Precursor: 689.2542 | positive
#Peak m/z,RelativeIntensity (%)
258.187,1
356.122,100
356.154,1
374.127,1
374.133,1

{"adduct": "[2M+Na]+", "formula": "C14H21F2N3O2S", "instrument": "Bruker timsTOF Pro 2", "collision_energy": "60 eV", "ccs": "270.0"}
